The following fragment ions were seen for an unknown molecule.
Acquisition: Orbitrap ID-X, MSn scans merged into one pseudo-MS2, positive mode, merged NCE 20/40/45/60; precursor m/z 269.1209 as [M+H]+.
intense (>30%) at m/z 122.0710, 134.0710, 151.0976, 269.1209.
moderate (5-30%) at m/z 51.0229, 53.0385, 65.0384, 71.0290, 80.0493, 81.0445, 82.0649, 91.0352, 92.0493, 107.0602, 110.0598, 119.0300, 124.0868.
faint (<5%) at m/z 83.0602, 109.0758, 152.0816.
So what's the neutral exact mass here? 268.1136. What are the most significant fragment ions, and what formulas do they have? 151.0976 C7H11N4+, 134.0710 C7H8N3+, 122.0710 C6H8N3+. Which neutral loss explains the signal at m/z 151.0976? C5H4F2O. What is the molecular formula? C12H14F2N4O. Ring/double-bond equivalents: 7. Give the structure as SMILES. Nc1ncc2c(n1)CCN(C(=O)C1CC1C(F)F)C2.
